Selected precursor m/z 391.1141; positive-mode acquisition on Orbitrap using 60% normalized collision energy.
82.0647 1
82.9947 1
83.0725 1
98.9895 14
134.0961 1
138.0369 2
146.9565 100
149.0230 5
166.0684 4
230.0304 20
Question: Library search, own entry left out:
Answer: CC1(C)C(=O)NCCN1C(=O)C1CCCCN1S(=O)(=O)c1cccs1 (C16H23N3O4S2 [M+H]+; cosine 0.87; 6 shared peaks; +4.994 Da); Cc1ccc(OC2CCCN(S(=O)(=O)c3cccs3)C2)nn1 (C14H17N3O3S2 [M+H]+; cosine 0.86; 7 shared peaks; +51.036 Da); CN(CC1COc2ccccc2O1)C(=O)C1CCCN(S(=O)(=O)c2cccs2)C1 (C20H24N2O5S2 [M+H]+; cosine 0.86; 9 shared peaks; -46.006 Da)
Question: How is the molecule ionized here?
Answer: [M+H]+
Question: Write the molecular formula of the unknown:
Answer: C19H22N2O3S2
Question: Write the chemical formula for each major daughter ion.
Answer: 230.0304 C9H12NO2S2+; 146.9565 C4H3O2S2+
Question: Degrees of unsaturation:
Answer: 10
Question: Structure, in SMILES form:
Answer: O=C(C1CCCCN1S(=O)(=O)c1cccs1)N1CCc2ccccc2C1
